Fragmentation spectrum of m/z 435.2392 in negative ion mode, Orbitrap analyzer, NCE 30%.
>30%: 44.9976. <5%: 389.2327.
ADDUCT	[M+HCOO]-
FORMULA	C23H34O5
FRAGMENTS	389.2327 C23H33O5-; 44.9976 CHO2-
NP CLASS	Terpenoids / Steroids
SMILES	CC12CCC(O)CC1(O)CCC1C2CCC2(C)C(C3=CC(=O)OC3)CCC12O
NAME	Periplogenin
MAIN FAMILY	Apocynaceae
